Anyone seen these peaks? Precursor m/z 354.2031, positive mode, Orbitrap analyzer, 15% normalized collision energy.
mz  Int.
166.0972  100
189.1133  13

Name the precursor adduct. [M+H]+. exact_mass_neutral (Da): 353.1964. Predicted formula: C18H23N7O. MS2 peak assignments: 189.1133 C10H13N4+; 166.0972 C8H12N3O+. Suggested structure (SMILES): CCCc1cc(NC(=O)N2CCN(c3ccc(C#N)cn3)CC2)n(C)n1.
